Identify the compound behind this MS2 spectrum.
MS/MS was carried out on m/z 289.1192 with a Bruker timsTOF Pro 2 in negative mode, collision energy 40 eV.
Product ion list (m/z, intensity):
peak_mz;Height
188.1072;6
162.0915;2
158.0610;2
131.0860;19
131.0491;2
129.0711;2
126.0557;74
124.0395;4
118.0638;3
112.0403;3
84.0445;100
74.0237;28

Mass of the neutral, [M-H]- basis: 289.1192 + 1.0073 = 290.1265 Da
28 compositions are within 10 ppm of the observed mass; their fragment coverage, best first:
C15H18N2O4 -0.6 ppm, 100%
C9H19N6O3P +2.9 ppm, 100%
C8H15FN8O3 +4.7 ppm, 100%
Parsimony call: C15H18N2O4 (-0.6 ppm, RDBE 8) beats C9H19N6O3P, which covers the fragments equally but needs more heteroatom kinds.
The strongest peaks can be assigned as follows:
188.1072 C12H14NO-, loss of C3H3NO3
131.0860 C10H11-, loss of C5H6N2O4
126.0557 C6H8NO2-, loss of C9H9NO2
84.0445 C4H6NO-, loss of C11H11NO3
74.0237 C2H4NO2-, loss of C13H13NO2; glycinate
Give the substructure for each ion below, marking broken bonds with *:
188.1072 *C1CCC(=O)N(C)C1c1ccccc1
84.0445 *CCC(=O)N(*)C
74.0237 *NCC(=O)O
Spectrum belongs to 2-[(1-methyl-6-oxo-2-phenylpiperidin-3-yl)formamido]acetic acid (C15H18N2O4); structure given as CN1C(=O)CCC(C(=O)NCC(=O)O)C1c1ccccc1.
